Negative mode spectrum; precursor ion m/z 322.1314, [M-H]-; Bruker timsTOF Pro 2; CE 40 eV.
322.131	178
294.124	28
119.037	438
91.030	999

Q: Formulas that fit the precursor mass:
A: C14H26FNO2S2 (-0.7 ppm), C17H17N5O2 (+1.4 ppm), C14H21ClF3N3 (+3.3 ppm), C16H21NO6 (+5.5 ppm), C12H23FN3O4P (-7.3 ppm); 36 CHNOPSFCl formulas within 10 ppm
Q: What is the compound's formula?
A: C17H17N5O2
Q: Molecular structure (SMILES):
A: O=C(NCC1CCC(c2ccccc2)O1)c1ccc2[nH]nnc2n1
